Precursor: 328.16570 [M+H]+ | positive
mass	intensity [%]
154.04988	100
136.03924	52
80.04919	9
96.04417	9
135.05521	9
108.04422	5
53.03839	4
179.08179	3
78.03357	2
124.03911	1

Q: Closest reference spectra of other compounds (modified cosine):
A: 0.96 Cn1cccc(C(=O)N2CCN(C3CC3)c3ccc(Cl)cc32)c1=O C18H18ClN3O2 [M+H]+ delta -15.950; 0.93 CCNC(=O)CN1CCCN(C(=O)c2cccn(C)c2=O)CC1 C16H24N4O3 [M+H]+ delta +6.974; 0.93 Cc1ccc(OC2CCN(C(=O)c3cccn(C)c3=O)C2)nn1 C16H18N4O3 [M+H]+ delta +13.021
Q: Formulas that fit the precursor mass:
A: C18H21N3O3 (+0.4 ppm), C10H25N5O5S (+2.4 ppm), C15H28ClF2NS (-4.5 ppm); 18 CHNOPSFCl formulas within 5 ppm
Q: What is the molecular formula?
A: C18H21N3O3
Q: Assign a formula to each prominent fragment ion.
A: 136.03924 C7H6NO2+, 135.05521 C7H7N2O+, 108.04422 C6H6NO+, 96.04417 C5H6NO+, 80.04919 C5H6N+
Q: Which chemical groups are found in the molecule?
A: amide, methoxy, aniline nitrogen, benzene ring, pyridine, piperazine
Q: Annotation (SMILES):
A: COc1ccccc1N1CCN(C(=O)c2cccn(C)c2=O)CC1
Q: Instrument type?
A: Orbitrap ID-X
Q: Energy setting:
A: NCE 60%
